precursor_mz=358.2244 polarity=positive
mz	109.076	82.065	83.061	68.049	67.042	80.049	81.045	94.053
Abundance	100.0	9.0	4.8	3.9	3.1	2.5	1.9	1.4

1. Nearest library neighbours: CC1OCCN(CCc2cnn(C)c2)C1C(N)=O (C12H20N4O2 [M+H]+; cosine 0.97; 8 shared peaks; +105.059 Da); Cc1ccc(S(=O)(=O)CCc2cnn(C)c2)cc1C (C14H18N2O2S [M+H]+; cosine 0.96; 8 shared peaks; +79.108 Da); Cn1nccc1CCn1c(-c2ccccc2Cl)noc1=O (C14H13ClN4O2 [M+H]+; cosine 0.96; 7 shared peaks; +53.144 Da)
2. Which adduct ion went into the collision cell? [M+H]+
3. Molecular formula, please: C19H27N5O2
4. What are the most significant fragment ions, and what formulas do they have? 109.076 C6H9N2+, 83.061 C4H7N2+, 82.065 C5H8N+, 68.049 C4H6N+, 67.042 C4H5N+
5. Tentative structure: C1CC(Oc2ccc(C(=O)N(C)C)cn2)CCN1CCc1cnn(C)c1
6. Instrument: Bruker timsTOF Pro 2
7. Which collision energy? 60 eV
8. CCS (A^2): 200.2
